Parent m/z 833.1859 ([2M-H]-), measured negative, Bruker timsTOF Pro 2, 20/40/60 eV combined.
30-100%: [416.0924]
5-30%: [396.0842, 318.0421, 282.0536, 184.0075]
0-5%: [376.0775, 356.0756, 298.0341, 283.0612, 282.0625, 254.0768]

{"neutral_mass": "417.0970", "formula": "C17H18F3N3O4S", "precursor_ion": "C34H35F6N6O8S2-", "fragments": "184.0075 C7H6NO3S-", "rdbe": "9", "groups": "amide, lactam, sulfonamide, benzene ring, piperazine, trifluoromethyl, alkyne", "smiles": "C1(=O)CN(S(=O)(=O)c2cccc(C(=O)NC(CC#C)CC(F)(F)F)c2)CCN1"}
